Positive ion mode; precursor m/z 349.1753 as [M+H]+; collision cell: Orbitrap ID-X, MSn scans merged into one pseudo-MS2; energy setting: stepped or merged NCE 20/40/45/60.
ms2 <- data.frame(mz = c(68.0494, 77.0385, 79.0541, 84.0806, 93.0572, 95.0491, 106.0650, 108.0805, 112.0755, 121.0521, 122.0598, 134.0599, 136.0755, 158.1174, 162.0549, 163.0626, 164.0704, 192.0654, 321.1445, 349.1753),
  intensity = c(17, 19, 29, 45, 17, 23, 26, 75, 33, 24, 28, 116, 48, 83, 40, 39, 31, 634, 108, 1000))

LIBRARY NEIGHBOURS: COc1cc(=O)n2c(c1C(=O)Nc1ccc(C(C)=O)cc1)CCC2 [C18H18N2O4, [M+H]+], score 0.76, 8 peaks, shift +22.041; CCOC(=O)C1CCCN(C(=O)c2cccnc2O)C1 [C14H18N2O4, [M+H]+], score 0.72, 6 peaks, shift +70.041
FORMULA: C18H24N2O5
DIAGNOSTIC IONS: 84.0806 = tetrahydropyridinium (piperidine type)
GROUPS: ester; amide; methoxy; pyridine; piperidine
NAME: ethyl 1-(7-methoxy-5-oxo-1,2,3,5-tetrahydroindolizine-8-carbonyl)piperidine-3-carboxylate
SMILES: CCOC(=O)C1CCCN(C(=O)c2c(OC)cc(=O)n3c2CCC3)C1
